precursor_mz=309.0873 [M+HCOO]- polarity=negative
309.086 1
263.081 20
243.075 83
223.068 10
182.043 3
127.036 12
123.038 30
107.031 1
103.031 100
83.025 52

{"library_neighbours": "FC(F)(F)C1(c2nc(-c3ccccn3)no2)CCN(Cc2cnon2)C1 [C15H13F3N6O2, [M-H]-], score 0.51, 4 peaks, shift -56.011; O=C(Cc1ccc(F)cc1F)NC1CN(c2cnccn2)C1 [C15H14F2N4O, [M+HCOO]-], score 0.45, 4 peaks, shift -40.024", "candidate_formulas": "C13H16ClF3 (-0.6 ppm), C11H12F4N2O (+2.0 ppm), C9H17F4O2P (-4.3 ppm), C15H17ClO2 (-9.9 ppm); 25 CHNOPSFCl formulas within 10 ppm", "formula": "C11H12F4N2O", "neutral_losses": "CH2O2 (formic acid from the adduct) to 263.081", "groups": "urea; benzene ring; aryl fluoride", "smiles": "O=C(NCCc1ccc(F)c(F)c1)NCC(F)F", "instrument": "Bruker timsTOF Pro 2", "collision_energy": "stepped 20/40/60 eV", "ccs": "163.8"}
